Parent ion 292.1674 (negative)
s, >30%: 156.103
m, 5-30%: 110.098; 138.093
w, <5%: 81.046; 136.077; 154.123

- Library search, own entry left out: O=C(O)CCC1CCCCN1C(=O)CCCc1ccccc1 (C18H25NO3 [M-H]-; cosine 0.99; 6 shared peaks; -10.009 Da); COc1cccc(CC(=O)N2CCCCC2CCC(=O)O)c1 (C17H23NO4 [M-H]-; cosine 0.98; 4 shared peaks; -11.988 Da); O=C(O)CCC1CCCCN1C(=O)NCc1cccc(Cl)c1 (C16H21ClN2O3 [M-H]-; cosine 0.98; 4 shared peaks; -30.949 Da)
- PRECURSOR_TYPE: [M-H]-
- Exact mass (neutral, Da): 293.1739
- Formulas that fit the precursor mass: C15H23N3O3 (+2.5 ppm), C9H24N7O2P (+6.0 ppm), C15H26ClF2N (+8.5 ppm); 14 CHNOPSFCl formulas within 10 ppm
- Formula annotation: C15H23N3O3
- Putative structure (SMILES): N1(C(=O)CCc2cnn(C)c2)CCCCC1CCC(=O)O
- Structure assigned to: 3-{1-[3-(1-methyl-1H-pyrazol-4-yl)propanoyl]piperidin-2-yl}propanoic acid
- Instrument: Bruker timsTOF Pro 2
- Collision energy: 40 eV
